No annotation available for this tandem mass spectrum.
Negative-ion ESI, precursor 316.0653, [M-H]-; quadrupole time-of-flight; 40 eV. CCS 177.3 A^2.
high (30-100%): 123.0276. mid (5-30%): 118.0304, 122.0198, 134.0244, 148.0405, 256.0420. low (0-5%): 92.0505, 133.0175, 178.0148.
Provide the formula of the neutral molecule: C16H15NO4S. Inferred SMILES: COc1cc(NC(=O)c2sccc2C2CC2)ccc1C(=O)O.
